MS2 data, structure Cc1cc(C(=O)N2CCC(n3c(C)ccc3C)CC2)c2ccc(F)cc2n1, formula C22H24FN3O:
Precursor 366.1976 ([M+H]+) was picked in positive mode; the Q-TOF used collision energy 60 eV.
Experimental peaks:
161.0643[100] C10H8FN+
162.0720[67] C10H9FN+
176.0871[10]
160.0562[8] C10H7FN+
146.0405[6] C9H5FN+
175.0797[4]
133.0450[4]
217.0780[3] C12H10FN2O+
188.0849[2]
